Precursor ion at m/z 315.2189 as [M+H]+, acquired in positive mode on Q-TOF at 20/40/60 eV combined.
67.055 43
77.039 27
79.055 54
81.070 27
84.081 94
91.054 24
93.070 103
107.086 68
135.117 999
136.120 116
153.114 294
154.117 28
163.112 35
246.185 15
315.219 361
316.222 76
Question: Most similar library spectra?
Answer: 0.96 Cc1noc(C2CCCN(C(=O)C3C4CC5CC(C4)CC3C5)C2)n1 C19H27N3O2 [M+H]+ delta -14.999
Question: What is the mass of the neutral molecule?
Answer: 314.2107
Question: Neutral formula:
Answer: C18H26N4O
Question: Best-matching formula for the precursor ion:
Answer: C18H27N4O+
Question: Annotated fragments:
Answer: 163.112 C11H15O+, 153.114 C7H13N4+, 135.117 C10H15+, 107.086 C8H11+, 93.070 C7H9+, 84.081 C5H10N+, 79.055 C6H7+, 67.055 C5H7+
Question: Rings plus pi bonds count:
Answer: 8
Question: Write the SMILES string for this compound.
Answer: O=C(C1C2CC3CC(C2)CC1C3)N1CCC(n2cncn2)CC1
Question: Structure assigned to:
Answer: 1-(adamantane-2-carbonyl)-4-(1H-1,2,4-triazol-1-yl)piperidine
